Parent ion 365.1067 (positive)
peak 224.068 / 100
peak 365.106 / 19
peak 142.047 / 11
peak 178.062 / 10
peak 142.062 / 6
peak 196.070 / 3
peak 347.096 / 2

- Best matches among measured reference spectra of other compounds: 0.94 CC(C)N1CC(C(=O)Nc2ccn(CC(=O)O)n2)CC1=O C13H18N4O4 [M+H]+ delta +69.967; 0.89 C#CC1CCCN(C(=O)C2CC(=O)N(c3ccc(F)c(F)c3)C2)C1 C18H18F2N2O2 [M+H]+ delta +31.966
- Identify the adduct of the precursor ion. [M+H]+
- Possible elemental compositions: C8H16ClF3N8O3 (+2.3 ppm), C15H22Cl2F4O (+2.9 ppm), C16H14F2N4O4 (+3.1 ppm), C11H12F4N8O2 (-6.9 ppm), C12H25ClO8S (+9.8 ppm); 132 CHNOPSFCl formulas within 10 ppm
- Candidate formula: C16H14F2N4O4
- Product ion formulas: 224.068 C9H10N3O4+; 196.070 C8H10N3O3+; 142.047 C7H6F2N+
- Name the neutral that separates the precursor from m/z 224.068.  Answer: C7H5F2N
- Structure, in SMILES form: O=C(O)Cn1ccc(NC(=O)C2CC(=O)N(c3ccc(F)cc3F)C2)n1
- MS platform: Bruker timsTOF Pro 2
- Energy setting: 20 eV
- CCS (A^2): 184.4
